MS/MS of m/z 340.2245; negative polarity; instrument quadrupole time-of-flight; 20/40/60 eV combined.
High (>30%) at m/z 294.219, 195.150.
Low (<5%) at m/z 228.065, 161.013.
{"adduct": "[M+HCOO]-", "candidate_formulas": "C16H29N3O2 (+1.1 ppm), C9H29N9S (-1.2 ppm), C9H26FN9O (+6.3 ppm), C14H28F3N3 (+9.4 ppm); 6 CHNOPSFCl formulas within 10 ppm", "formula": "C16H29N3O2", "neutral_losses": "CH2O2 (formic acid from the adduct) to 294.219", "rdbe": "4", "smiles": "CC(C)CNC(=O)N1CCCC(CC(=O)NCC2CC2)C1"}
